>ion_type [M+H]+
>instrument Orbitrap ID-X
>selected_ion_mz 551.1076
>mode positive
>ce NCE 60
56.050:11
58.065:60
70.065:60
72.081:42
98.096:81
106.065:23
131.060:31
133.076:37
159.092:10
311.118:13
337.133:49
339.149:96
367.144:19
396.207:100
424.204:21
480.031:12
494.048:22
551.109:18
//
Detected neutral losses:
I (an iodine radical) to 424.204
Suggest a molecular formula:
C25H23IN6O
Which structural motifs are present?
phenol, tertiary amine, aniline nitrogen, benzene ring, piperazine, imidazole
Tentative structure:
CN1CCN(c2ccc3nc(-c4ccc5nc(-c6ccc(O)c(I)c6)[nH]c5c4)[nH]c3c2)CC1
